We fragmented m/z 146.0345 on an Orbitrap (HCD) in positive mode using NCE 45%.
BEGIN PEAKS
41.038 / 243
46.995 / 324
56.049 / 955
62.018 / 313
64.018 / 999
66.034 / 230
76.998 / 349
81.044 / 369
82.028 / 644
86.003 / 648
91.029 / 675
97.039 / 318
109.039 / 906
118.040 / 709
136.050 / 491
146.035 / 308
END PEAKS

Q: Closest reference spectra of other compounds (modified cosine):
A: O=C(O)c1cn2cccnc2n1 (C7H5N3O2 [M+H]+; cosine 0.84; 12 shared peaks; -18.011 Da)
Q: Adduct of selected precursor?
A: [M+H-H2O]+
Q: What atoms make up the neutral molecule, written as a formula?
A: C7H5N3O2
Q: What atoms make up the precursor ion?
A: C7H4N3O+
